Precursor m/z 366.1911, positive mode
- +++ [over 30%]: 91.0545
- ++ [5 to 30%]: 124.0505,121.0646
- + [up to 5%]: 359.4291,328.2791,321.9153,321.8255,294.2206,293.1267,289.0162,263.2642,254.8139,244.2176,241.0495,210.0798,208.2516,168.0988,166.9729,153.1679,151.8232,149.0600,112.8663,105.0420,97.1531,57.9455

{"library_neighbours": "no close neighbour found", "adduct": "[M+Na]+", "formula": "C18H25N5O2", "precursor_ion": "C18H25N5NaO2+", "fragments": "121.0646 C8H9O+, 91.0545 C7H7+", "smiles": "COc1ccccc1Cn1nnnc1N1CCOCC(C2CCC2)C1", "instrument": "Bruker timsTOF Pro 2", "collision_energy": "60 eV", "ccs": "189.9"}
